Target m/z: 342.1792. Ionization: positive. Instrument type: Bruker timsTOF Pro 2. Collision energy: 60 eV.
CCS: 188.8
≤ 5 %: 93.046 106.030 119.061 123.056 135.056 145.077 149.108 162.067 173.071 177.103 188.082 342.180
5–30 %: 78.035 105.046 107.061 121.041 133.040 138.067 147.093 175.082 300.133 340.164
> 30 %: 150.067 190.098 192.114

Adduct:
[M+H]+
Molecular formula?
C17H22F3N3O
2D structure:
O=C(NC1CCC(C(F)(F)F)CC1)c1ccc(N2CCCC2)nc1
Identity:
6-(pyrrolidin-1-yl)-N-[4-(trifluoromethyl)cyclohexyl]pyridine-3-carboxamide
